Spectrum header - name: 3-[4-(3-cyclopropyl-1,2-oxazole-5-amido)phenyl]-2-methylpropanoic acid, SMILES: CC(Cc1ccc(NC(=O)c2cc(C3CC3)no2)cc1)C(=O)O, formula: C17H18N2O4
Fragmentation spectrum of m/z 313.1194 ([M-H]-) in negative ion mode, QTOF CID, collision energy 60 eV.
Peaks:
Major (above 30% of base peak): 118.066 [C8H8N-] 132.081 [C9H10N-]. Moderate (5-30%): 118.029 [C7H4NO-] 142.067 [C10H8N-]. Minor (below 5%): 91.043 [C6H5N-] 104.052 [C7H6N-] 156.079 158.059 172.079 186.043 [C10H6N2O2-] 213.065 227.083 [C13H11N2O2-].
Collision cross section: 186.0
